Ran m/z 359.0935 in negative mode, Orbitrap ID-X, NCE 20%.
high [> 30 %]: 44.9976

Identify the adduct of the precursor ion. [M+HCOO]-. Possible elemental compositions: C15H20Cl2N2O (+0.1 ppm), C18H15FO4 (-0.4 ppm), C14H14N6OS (+1.0 ppm); 31 CHNOPSFCl formulas within 5 ppm. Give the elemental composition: C14H14N6OS. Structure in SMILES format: c1cnnn1C1CN(C(=O)c2sc(-n3cccc3)nc2C)C1.
